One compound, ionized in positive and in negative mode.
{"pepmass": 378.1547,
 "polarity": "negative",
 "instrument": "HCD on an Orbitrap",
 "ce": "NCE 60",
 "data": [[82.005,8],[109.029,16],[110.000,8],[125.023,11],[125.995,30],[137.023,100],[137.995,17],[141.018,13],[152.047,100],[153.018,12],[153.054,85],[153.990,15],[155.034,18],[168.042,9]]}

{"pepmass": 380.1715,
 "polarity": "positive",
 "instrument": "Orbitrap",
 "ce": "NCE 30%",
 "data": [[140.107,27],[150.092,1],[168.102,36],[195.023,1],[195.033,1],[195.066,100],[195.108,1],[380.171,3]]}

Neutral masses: 379.1620 from 378.1547 as [M-H]-, 379.1642 from 380.1715 as [M+H]+.
1. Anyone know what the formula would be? C19H25NO7
2. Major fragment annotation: from the [M-H]- precursor, 168.042 C8H8O4-, 153.054 C8H9O3-, 152.047 C8H8O3-, 137.023 C7H5O3-, 125.995 C5H2O4-
3. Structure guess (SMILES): COc1cc(C(=O)OC2(C(=O)O)CC3CCC(C2)N3C)cc(OC)c1OC
